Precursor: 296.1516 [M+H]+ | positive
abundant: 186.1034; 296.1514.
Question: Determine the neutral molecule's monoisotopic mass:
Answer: 295.1433
Question: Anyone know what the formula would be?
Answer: C16H17N5O
Question: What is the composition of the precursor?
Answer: C16H18N5O+
Question: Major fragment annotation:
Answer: 186.1034 C11H12N3+
Question: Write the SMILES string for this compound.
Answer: CC(Nc1cnn(-c2ccccc2)c1)c1nc(C2CC2)no1
Question: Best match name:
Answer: N-[1-(3-cyclopropyl-1,2,4-oxadiazol-5-yl)ethyl]-1-phenyl-1H-pyrazol-4-amine
Question: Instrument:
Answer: Bruker timsTOF Pro 2
Question: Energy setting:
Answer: 20 eV
Question: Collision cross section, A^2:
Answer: 173.6
